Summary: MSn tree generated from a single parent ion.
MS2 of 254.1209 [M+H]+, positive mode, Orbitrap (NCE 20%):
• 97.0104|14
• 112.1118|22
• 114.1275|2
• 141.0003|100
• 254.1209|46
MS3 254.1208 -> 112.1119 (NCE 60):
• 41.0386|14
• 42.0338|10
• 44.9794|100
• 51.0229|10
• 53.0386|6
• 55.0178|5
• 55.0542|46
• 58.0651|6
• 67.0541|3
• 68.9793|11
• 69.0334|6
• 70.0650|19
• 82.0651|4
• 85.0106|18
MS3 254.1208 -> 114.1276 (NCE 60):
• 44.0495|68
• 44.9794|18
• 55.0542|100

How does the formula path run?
C13H20NO2S+ -(C6H6O2S)-> C7H14N+
C13H20NO2S+ -(C6H4O2S)-> C7H16N+
Question: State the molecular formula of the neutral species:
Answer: C13H19NO2S
Question: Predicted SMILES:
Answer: C1(C)CCCC(C)N1Cc1ccc(C(=O)O)s1
